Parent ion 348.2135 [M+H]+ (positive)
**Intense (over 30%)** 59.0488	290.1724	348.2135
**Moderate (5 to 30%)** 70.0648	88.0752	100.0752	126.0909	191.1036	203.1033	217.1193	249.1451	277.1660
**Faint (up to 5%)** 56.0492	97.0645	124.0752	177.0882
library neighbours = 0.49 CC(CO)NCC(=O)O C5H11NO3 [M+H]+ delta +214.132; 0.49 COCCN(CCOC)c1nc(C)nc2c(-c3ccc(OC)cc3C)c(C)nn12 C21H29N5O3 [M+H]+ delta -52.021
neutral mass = 347.2070
formula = C16H25N7O2
diagnostic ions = 100.0752 = methylene-morpholinium
groups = methoxy; tertiary amine; piperazine; morpholine; pyrazole
smiles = COCCn1c(-c2ccnn2C)nnc1N1CCN2CCOCC2C1
instrument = Orbitrap ID-X
collision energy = stepped or merged NCE 20/45/60
